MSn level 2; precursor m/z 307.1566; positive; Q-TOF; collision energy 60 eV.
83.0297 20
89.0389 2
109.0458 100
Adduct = [M+H]+
Candidate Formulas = C15H19FN4O2 (+0.4 ppm), C14H26O5S (-2.5 ppm), C18H26S2 (+5.7 ppm); 27 CHNOPSFCl formulas within 10 ppm
Formula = C15H19FN4O2
Smiles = Cn1cc(CN(CCCC(=O)O)Cc2ccc(F)cc2)nn1
